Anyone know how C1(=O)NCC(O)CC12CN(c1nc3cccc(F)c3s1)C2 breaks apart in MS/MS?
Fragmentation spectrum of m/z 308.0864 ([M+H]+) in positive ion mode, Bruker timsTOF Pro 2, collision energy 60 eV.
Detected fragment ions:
81.034	3
82.066	6	C5H8N+
83.030	8
92.051	2
95.030	3
110.061	5
125.995	2
127.002	31
128.071	2	C6H10NO2+
134.007	3
142.013	4
153.006	13
154.013	100	C7H5FNS+
168.018	2
169.023	2	C7H6FN2S+
181.024	49	C8H6FN2S+
